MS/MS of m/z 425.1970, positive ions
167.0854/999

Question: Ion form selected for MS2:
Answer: [M+H]+
Question: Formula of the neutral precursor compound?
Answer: C26H24N4O2
Question: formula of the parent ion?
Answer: C26H25N4O2+
Question: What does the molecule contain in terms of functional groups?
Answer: amide; tertiary amine; benzene ring; piperazine
Question: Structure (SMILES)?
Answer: O=C(c1n[nH]c(=O)c2ccccc12)N1CCN(C(c2ccccc2)c2ccccc2)CC1
Question: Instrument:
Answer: Orbitrap ID-X
Question: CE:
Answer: 20% (normalized)
